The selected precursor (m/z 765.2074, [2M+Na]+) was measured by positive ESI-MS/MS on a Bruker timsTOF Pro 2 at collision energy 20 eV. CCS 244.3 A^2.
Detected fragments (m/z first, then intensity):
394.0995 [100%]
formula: C16H16F3N3O4
precursor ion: C32H32F6N6NaO8+
